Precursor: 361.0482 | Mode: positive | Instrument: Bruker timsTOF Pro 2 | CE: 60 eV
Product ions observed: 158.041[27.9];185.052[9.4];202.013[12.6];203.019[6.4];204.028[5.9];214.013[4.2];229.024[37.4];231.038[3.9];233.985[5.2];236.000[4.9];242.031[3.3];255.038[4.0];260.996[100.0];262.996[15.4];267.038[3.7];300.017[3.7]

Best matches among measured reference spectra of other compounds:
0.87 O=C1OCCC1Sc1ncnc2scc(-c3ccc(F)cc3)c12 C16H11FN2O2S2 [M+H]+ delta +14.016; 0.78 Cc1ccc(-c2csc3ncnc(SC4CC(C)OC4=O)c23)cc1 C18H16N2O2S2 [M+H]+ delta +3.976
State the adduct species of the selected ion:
[M+H]+
Candidate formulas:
C9H6F6N6O3 (+1.0 ppm), C17H13FN2O2S2 (+1.9 ppm), C14H9ClF4N4O (+2.3 ppm), C10H15Cl2F5N2O2 (-6.0 ppm), C13H9FN8S2 (+9.3 ppm); 165 CHNOPSFCl formulas within 10 ppm
Candidate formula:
C17H13FN2O2S2
Best-matching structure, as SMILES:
CC1CC(Sc2ncnc3scc(-c4ccc(F)cc4)c23)C(=O)O1
